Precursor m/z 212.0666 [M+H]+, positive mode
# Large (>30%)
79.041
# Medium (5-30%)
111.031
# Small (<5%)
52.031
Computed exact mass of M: 211.0593
Top-ranked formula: C8H9N3O4
Which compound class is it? Organoheterocyclic compounds > Pyridines and derivatives > Pyridinecarboxylic acids and derivatives
Annotation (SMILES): O=C(NCCO[N+](=O)[O-])c1cccnc1
Name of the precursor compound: Nicorandil
Instrument: Orbitrap ID-X
Collision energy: NCE 60%
